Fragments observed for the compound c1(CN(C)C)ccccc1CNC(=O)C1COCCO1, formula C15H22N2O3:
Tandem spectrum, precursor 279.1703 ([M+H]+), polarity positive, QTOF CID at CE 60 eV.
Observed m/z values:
    77.039(56)
    79.054(18)
    87.044(46)
    91.055(90)
    93.070(100)
    103.054(17)
    105.070(58)
    117.058(12)
    118.066(22)
    119.050(7)
    120.081(96)
    146.061(7)
Ion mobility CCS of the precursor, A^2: 164.6
